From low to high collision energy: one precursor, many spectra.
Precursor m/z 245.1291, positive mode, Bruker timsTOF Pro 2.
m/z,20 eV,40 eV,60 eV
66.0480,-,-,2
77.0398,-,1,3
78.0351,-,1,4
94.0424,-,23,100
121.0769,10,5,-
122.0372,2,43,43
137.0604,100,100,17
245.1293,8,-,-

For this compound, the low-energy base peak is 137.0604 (C8H9O2+) and the high-energy base peak is 94.0424 (C6H6O+).
1. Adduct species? [M+H]+
2. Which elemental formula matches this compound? C14H16N2O2
3. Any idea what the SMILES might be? COc1ccc(CN(C)c2ccccn2)cc1O
